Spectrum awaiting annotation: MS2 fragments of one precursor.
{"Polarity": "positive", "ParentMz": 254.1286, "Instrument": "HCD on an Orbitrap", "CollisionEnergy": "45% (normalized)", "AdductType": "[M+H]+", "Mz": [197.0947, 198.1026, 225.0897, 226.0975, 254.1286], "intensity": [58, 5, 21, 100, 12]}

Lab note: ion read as [M+H]+, so M = 254.1286 - 1.0073 = 253.1213 Da.
Exam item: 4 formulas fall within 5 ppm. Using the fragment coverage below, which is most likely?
C15H15N3O -0.7 ppm, 100%
C7H19N5O3S +1.8 ppm, 100%
C7H17ClFN7 -1.9 ppm, 66%
C10H15F4N3 +4.4 ppm, 34%
Coverage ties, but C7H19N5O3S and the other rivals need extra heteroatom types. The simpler C15H15N3O is right (-0.7 ppm; RDBE 10).
What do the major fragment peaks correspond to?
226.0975 C13H12N3O+, loss of ethylene (C2H4)
225.0897 C13H11N3O+, loss of C2H5
198.1026 C12H12N3+, loss of C3H4O
197.0947 C12H11N3+, loss of C3H5O
The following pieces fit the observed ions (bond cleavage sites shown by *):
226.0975 *Oc1ccc2nc3cc(N)ccc3c(N)c2c1
225.0897 *Oc1ccc2nc3cc(N)ccc3c(N)c2c1
Identity: Ethacridine, C15H15N3O, structure CCOc1ccc2nc3cc(N)ccc3c(N)c2c1.
